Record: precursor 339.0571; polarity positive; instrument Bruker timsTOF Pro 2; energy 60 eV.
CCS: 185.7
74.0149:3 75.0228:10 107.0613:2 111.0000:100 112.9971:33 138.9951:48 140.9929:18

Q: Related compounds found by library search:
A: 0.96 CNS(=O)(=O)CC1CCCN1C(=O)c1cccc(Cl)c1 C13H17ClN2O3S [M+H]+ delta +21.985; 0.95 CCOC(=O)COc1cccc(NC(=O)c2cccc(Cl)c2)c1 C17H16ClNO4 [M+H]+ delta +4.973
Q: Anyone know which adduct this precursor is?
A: [M+H]+
Q: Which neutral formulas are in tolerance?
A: C15H15ClN2O3S (+1.9 ppm), C13H12ClFN6S (-5.5 ppm), C9H15F4N2O3PS (+6.2 ppm), C11H21Cl2FO4S (-6.9 ppm), C10H9F3N4O6 (+7.1 ppm); 124 CHNOPSFCl formulas within 10 ppm
Q: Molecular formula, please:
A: C15H15ClN2O3S
Q: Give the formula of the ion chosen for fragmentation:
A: C15H16ClN2O3S+
Q: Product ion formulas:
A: 138.9951 C7H4ClO+; 111.0000 C6H4Cl+; 75.0228 C6H3+; 74.0149 C6H2+
Q: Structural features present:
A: amide; aniline nitrogen; sulfonamide; benzene ring; aryl chloride
Q: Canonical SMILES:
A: CCS(=O)(=O)Nc1ccc(NC(=O)c2cccc(Cl)c2)cc1
